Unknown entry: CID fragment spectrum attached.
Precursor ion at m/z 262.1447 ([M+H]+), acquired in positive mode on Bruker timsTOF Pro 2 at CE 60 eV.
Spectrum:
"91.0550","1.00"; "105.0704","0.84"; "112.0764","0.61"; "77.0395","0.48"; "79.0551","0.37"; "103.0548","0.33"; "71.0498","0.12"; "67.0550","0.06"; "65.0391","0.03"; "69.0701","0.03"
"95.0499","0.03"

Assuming [M+H]+, subtracting the adduct gives 262.1447 - 1.0073 = 261.1374 Da for the neutral.
10 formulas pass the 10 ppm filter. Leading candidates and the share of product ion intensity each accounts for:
C8H19N7OS +0.9 ppm, 91%
C15H19NO3 +3.6 ppm, 100%
C13H16FN5 -5.9 ppm, 100%
C9H20N5O2P +7.5 ppm, 91%
Candidates C15H19NO3 and C13H16FN5 explain the spectrum equally; C15H19NO3 is correct (+3.6 ppm, RDBE 7).
Identify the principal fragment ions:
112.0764 C6H10NO+, loss of C9H10O2
105.0704 C8H9+, loss of C7H11NO3
103.0548 C8H7+, loss of C7H13NO3
91.0550 C7H7+, loss of C8H13NO3; benzyl/tropylium
79.0551 C6H7+, loss of C9H13NO3
77.0395 C6H5+, loss of C9H15NO3; phenyl
71.0498 C4H7O+, loss of C11H13NO2
67.0550 C5H7+, loss of C10H13NO3
Likely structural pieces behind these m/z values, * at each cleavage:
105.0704 *CCc1ccccc1
103.0548 *CCc1ccccc1
91.0550 *Cc1ccccc1
79.0551 *c1ccccc1
Taken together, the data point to O=C(O)CC1CC(NC(=O)CCc2ccccc2)C1 (C15H19NO3).
